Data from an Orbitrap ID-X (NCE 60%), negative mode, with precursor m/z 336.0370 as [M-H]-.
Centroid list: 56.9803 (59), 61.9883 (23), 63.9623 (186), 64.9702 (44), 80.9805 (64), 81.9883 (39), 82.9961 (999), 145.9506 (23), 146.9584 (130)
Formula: C15H15NO4S2
Fragments: 146.9584 C4H3O2S2-, 82.9961 C4H3S-, 81.9883 C4H2S-, 80.9805 C4HS-, 64.9702 HO2S-, 63.9623 O2S-
Smiles: O=C(O)c1cc(S(=O)(=O)N(Cc2ccccc2)C2CC2)cs1
